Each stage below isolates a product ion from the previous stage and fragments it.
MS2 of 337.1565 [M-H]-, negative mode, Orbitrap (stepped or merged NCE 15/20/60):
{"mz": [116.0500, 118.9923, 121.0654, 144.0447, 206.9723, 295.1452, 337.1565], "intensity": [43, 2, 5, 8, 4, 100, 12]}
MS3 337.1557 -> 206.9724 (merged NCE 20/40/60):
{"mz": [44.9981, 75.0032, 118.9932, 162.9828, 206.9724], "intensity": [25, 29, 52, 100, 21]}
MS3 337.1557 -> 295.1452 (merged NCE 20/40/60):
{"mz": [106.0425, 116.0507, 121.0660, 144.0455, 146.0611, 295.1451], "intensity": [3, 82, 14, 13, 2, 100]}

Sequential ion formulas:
C20H21N2O3- -(C2H2O)-> C18H19N2O2-
1. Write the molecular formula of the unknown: C20H22N2O3
2. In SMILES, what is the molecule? COc1cc(C)cc(CNC(=O)C2Cc3ccccc3N2C(C)=O)c1
3. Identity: (2S)-1-acetyl-N-[(3-methoxy-5-methylphenyl)methyl]-2,3-dihydro-1H-indole-2-carboxamide
